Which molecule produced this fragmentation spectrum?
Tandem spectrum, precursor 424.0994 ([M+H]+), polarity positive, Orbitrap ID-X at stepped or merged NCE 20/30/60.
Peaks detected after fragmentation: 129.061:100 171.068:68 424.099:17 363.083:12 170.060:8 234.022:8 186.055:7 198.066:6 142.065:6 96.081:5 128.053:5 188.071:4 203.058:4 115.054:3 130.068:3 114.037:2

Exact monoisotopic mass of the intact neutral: 423.0923. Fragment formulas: 363.083 C17H19N2O3S2+; 234.022 C11H8NO3S+; 170.060 C11H8NO+; 142.065 C10H8N+; 129.061 C6H11NS+; 128.053 C6H10NS+. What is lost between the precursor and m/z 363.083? CH3NO2. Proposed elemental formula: C18H21N3O5S2. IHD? 10. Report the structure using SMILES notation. CC1(C)SCCN(S(=O)(=O)c2ccc(Oc3ccncc3)cc2)C1C(=O)NO. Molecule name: Prinomastat.
